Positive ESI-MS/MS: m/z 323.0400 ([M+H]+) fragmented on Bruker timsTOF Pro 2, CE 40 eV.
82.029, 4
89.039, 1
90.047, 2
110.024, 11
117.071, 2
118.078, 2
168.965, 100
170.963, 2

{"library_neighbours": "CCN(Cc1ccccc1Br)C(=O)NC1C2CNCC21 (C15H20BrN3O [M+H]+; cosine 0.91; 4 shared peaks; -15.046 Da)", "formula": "C14H15BrN2O2", "smiles": "CC(Cc1ccccc1Br)NC(=O)Cc1ccon1"}
